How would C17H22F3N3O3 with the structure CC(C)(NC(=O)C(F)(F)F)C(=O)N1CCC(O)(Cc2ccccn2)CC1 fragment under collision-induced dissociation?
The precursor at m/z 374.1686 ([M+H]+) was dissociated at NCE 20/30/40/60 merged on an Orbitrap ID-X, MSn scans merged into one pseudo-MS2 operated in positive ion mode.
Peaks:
strong (>30%): 130.0651 142.0651 143.0729 158.0963
medium (5-30%): 117.0573 131.0729 141.0573 146.0963
